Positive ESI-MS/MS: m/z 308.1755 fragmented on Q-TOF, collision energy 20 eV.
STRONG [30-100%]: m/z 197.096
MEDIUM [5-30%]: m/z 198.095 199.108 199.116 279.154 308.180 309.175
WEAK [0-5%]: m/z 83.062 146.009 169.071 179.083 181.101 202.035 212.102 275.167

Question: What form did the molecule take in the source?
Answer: [M+H]+
Question: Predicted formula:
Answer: C19H21N3O
Question: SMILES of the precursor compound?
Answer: Cn1cc(CNC2CCCOc3c2ccc2ccccc32)cn1
